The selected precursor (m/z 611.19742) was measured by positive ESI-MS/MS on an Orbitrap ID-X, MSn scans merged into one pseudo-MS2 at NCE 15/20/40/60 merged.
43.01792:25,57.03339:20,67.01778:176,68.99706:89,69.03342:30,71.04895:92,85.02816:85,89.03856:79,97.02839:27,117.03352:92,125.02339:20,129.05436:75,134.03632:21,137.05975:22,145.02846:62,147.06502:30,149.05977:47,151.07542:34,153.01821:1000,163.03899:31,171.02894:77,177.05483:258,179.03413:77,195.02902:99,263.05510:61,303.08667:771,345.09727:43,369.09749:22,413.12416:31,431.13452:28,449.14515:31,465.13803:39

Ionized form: [M+H]+. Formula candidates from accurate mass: C28H34O15 (+0.6 ppm), C18H38Cl2FN10O4PS (+0.7 ppm), C19H37Cl2F5N6O4S (+1.2 ppm); 448 CHNOPSFCl formulas within 5 ppm. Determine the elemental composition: C28H34O15. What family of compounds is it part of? Flavonoid glycosides. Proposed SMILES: COc1ccc(C2CC(=O)c3c(O)cc(OC4OC(CO)C(O)C(O)C4OC4OC(C)C(O)C(O)C4O)cc3O2)cc1O. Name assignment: Neohesperidin. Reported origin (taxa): Citrus reticulata, Citrus deliciosa and others.
